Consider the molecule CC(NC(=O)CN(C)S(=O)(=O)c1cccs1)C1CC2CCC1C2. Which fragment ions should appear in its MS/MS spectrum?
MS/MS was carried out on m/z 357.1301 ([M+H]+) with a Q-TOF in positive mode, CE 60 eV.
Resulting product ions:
65.0380[2] C5H5+ / 67.0546[18] C5H7+ / 70.9950[2] / 77.0385[8] / 79.0545[39] C6H7+ / 81.0702[100] C6H9+ / 82.9950[14] C4H3S+ / 95.0858[4] C7H11+ / 98.9905[33] / 123.1171[3] C9H15+ / 146.9576[89] C4H3O2S2+ / 148.9537[10] / 190.0002[2] C6H8NO2S2+
CCS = 185.3
